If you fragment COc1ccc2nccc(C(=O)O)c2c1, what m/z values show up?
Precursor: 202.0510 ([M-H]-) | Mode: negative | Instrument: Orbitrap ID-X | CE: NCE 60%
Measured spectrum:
# ++ (5 to 30%)
114.0343, 144.0448, 115.0423, 118.0295
# +++ (over 30%)
143.0371, 142.0293, 146.0243
